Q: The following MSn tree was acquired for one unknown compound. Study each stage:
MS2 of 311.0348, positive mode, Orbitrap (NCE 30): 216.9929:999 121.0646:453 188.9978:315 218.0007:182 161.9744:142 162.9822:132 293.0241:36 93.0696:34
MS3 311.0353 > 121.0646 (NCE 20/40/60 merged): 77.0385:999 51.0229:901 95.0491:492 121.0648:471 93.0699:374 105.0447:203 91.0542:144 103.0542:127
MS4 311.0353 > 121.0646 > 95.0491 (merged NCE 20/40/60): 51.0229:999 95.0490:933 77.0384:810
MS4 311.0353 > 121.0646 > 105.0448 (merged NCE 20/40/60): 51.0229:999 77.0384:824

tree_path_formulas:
C14H13Cl2N2O2+ -(C6H4Cl2N2O)-> C8H9O+ -(C2H2)-> C6H7O+
{"adduct": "[M+H]+", "formula": "C14H12Cl2N2O2", "smiles": "CC(Oc1ccccc1)C(=O)Nc1ncc(Cl)cc1Cl", "name": "N-(3,5-dichloro-2-pyridinyl)-2-phenoxypropanamide"}
